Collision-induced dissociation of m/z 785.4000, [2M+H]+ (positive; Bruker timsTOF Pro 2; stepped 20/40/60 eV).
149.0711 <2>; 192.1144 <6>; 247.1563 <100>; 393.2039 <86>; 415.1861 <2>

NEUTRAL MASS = 392.1961
FORMULA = C21H24N6O2
FRAGMENTS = 393.2039 C21H25N6O2+, 247.1563 C13H19N4O+, 192.1144 C10H14N3O+
GROUPS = amide, tertiary amine, benzene ring, piperazine, pyrazole
SMILES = O=C(c1[nH]nc2c1CCCC2)N1CCN(Cc2nc(-c3ccccc3)no2)CC1
